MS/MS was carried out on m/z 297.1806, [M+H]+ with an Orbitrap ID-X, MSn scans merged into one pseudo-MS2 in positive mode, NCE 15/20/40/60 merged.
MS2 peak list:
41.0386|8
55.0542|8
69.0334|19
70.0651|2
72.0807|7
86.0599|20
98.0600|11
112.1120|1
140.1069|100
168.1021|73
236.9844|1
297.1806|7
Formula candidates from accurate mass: C15H24N2O4 (-1.0 ppm), C15H30ClFS (-2.5 ppm), C8H21FN8O3 (+4.3 ppm); 10 CHNOPSFCl formulas within 5 ppm. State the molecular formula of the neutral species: C15H24N2O4. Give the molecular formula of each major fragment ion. 168.1021 C9H14NO2+; 140.1069 C8H14NO+; 86.0599 C4H8NO+. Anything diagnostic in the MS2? 72.0807 = valine immonium; 70.0651 = pyrrolinium (proline/pyrrolidine immonium). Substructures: amide; lactam; morpholine. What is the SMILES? CC(C)C(C(=O)N1CC2COCC(C1)O2)N1CCCC1=O.
